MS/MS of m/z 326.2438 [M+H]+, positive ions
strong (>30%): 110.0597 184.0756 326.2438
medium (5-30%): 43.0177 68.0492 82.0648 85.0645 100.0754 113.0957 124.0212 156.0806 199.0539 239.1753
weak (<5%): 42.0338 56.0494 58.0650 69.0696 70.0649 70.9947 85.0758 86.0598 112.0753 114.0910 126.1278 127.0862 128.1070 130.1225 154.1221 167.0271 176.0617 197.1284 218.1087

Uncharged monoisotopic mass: 325.2365. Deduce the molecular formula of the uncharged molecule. C17H31N3O3. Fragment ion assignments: 239.1753 C13H23N2O2+; 113.0957 C7H13O+; 110.0597 C6H8NO+; 100.0754 C5H10NO+; 85.0645 C5H9O+; 82.0648 C5H8N+; 68.0492 C4H6N+; 43.0177 C2H3O+. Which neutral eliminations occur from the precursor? C4H9NO (morpholine) to 239.1753. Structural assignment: CC(NC1CC(=O)N(CCN2CCOCC2)C1)C1(C)CCCO1. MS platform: Orbitrap ID-X. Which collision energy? NCE 20/45/60 merged.
